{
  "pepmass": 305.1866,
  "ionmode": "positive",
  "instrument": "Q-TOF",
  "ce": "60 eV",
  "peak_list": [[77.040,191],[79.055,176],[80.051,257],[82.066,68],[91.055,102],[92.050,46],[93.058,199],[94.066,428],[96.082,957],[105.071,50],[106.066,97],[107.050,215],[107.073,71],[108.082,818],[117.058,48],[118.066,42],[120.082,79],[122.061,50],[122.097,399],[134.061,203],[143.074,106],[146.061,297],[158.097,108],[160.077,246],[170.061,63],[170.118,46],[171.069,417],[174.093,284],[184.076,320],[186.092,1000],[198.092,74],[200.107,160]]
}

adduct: [M+H]+
formula: C17H24N2O3
smiles: COCC(O)CN1CCC(c2nc3cccc(C)c3o2)CC1
